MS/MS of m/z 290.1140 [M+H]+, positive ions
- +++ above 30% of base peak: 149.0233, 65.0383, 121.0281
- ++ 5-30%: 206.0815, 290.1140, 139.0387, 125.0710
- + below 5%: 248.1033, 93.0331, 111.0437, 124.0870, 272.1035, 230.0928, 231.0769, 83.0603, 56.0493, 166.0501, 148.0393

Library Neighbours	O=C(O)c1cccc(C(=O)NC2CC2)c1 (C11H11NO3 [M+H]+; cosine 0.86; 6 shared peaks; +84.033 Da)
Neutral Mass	289.1063
Candidate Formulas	C7H21ClN5O3P (-1.1 ppm), C14H15N3O4 (+1.6 ppm), C17H14F3N (-3.8 ppm); 17 CHNOPSFCl formulas within 5 ppm
Formula	C14H15N3O4
Fragments	206.0815 C11H12NO3+; 149.0233 C8H5O3+; 121.0281 C7H5O2+
Smiles	CCC(NC(=O)c1cccc(C(=O)O)c1)c1noc(C)n1
Instrument	Orbitrap ID-X
Collision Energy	stepped or merged NCE 15/20/60
